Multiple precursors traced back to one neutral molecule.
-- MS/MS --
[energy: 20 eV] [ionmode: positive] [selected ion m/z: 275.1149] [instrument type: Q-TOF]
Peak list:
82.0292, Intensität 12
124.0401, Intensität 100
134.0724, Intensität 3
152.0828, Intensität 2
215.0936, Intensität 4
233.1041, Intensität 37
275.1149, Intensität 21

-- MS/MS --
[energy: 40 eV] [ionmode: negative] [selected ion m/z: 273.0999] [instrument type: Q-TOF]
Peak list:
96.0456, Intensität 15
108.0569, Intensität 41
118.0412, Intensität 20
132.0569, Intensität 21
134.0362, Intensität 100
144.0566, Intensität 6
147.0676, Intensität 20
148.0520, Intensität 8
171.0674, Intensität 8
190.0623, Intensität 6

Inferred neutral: 274.1076 from 275.1149 as [M+H]+, 274.1072 from 273.0999 as [M-H]-
Formula: C13H14N4O3
Main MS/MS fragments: from the [M+H]+ precursor, 233.1041 C11H13N4O2+; 215.0936 C11H11N4O+; 124.0401 C6H6NO2+; 82.0292 C4H4NO+
Enter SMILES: CC(=O)Nc1cccnc1NC(=O)c1c(C)noc1C
Can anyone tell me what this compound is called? N-(3-acetamidopyridin-2-yl)-3,5-dimethyl-1,2-oxazole-4-carboxamide
